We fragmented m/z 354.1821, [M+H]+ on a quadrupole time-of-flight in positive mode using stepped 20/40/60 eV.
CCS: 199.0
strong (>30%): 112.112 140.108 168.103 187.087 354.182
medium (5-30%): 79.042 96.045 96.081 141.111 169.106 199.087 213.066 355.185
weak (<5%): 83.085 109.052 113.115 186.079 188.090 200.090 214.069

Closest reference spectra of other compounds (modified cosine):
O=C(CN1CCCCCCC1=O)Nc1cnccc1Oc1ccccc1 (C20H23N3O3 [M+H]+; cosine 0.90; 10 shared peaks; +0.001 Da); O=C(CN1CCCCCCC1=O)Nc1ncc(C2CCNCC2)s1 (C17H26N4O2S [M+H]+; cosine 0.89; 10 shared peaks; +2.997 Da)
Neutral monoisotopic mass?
353.1739
Which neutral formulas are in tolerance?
C20H23N3O3 (+2.5 ppm), C15H32ClN3S2 (+6.2 ppm), C17H25ClFN5 (-9.7 ppm); 45 CHNOPSFCl formulas within 10 ppm
State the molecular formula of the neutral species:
C20H23N3O3
Best-matching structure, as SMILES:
O=C(CN1CCCCCCC1=O)Nc1ccc(Oc2ccncc2)cc1
Can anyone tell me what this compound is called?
2-(2-oxoazocan-1-yl)-N-[4-(pyridin-4-yloxy)phenyl]acetamide
